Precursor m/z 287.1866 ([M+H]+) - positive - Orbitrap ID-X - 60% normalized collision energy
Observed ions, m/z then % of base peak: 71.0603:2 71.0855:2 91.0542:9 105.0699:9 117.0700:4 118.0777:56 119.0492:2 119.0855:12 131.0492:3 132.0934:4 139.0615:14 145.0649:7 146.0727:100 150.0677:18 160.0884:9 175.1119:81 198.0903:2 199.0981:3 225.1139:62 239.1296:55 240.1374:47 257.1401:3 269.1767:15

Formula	C16H22N4O
Smiles	CCC(C)(C)c1ccc(C(=O)Nc2nc(C)n(C)n2)cc1
